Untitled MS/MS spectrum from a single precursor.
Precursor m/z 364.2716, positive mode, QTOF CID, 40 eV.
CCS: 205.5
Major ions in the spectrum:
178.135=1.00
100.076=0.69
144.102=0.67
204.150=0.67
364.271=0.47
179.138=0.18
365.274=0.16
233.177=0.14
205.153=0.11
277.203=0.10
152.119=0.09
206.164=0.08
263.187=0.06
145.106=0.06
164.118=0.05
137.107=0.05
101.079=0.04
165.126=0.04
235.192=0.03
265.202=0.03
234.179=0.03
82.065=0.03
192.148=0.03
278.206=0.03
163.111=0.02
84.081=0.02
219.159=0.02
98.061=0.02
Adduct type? [M+H]+
Chemical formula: C19H33N5O2
What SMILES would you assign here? C1CN(c2cc(C)nc(C(C)C)n2)CCN1CC(O)CN1CCOCC1
